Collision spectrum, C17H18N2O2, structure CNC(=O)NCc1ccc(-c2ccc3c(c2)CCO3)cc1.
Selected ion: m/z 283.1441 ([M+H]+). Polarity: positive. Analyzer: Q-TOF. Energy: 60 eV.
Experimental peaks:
+++ above 30% of base peak: 165.070, 209.097. ++ 5-30%: 115.055, 141.071, 152.062, 153.070, 166.078, 178.079, 179.086, 189.070, 194.073. + below 5%: 91.054, 128.063, 154.077, 169.065, 181.065, 181.101, 190.078, 191.086, 207.080.
Collision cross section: 175.4
